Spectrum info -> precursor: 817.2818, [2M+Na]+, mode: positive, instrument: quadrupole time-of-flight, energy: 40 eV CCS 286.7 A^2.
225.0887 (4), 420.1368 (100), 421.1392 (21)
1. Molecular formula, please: C21H23N3O3S
2. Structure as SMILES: Cc1c(NS(=O)(=O)c2ccc3c(c2)CCCC3)c(=O)n(-c2ccccc2)n1C
